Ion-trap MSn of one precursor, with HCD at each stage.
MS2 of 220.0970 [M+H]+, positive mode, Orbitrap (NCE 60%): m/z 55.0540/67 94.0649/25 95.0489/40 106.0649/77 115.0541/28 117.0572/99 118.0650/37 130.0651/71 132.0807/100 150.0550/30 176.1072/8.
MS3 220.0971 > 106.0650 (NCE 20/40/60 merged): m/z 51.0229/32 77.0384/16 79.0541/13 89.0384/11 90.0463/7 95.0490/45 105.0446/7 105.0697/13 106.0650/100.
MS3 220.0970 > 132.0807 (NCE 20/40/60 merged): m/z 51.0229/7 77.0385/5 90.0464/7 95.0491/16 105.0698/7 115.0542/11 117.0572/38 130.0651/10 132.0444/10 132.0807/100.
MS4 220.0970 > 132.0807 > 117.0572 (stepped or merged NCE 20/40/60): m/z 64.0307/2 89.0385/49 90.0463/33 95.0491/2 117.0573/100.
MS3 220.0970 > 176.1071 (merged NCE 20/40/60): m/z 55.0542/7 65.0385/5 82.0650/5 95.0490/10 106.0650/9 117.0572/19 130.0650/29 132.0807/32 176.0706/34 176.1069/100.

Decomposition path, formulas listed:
C12H14NO3+ -(C5H6O3)-> C7H8N+
C12H14NO3+ -(C3H4O3)-> C9H10N+ -(CH3)-> C8H7N+
C12H14NO3+ -(CO2)-> C11H14NO+
FORMULA: C12H13NO3
SMILES: O=C(O)c1ccc(N2CCCCC2=O)cc1
